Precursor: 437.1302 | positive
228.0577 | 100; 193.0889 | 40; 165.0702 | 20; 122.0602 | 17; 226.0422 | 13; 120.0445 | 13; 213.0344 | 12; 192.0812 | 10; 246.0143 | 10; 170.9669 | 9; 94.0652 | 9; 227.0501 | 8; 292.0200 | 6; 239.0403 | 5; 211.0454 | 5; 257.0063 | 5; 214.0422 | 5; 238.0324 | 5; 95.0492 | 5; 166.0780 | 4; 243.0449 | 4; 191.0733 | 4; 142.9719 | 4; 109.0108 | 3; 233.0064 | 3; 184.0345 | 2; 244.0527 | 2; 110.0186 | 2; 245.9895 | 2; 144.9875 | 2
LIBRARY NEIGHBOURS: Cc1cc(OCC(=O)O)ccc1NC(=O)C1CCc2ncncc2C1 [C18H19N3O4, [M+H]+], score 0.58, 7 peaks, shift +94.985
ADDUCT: [M+H]+
FORMULA: C21H25ClN2O4S
GROUPS: carboxylic acid, secondary amine, aniline nitrogen, sulfonamide, benzene ring, aryl chloride
NAME: Tianeptine
SMILES: CN1c2ccccc2C(NCCCCCCC(=O)O)c2ccc(Cl)cc2S1(=O)=O
INSTRUMENT: Orbitrap ID-X
COLLISION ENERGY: NCE 60
